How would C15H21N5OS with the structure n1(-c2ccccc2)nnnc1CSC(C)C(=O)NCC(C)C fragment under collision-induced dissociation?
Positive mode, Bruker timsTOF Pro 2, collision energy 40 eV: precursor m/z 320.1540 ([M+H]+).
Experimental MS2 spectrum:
75.027: 21
77.039: 83
86.097: 769
92.050: 43
100.113: 184
104.017: 42
104.050: 163
106.066: 40
118.033: 83
118.065: 25
119.061: 192
131.061: 1000
133.076: 90
145.077: 100
159.056: 37
160.080: 127
163.034: 457
165.049: 22
174.096: 105
Ion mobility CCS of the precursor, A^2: 177.8
